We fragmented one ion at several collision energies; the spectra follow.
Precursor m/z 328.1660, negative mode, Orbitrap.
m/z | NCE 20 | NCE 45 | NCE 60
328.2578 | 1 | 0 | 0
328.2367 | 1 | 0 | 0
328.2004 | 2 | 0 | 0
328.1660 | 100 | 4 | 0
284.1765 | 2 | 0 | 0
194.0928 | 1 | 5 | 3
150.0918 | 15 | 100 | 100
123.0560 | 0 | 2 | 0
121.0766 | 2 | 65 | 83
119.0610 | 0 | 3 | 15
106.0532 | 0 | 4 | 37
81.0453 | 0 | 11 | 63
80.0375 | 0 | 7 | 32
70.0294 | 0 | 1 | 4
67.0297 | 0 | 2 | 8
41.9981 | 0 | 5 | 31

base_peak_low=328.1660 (C18H22N3O3-); base_peak_high=150.0918 (C9H12NO-)
Adduct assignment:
[M-H]-
Top-ranked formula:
C18H23N3O3
Structure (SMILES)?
N1(C(=O)C2CC3C=CC2CC3)CC(C(=O)O)C(c2cncn2C)C1
